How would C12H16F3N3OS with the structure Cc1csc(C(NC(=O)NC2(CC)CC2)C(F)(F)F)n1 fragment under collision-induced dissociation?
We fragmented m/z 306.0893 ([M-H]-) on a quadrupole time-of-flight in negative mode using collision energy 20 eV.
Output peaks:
266.0773 (100, C12H13FN3OS-), 197.0067 (28), 98.0076 (15), 246.0728 (3, C12H12N3OS-), 76.0012 (3, C2F2N-)
Collision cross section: 167.0
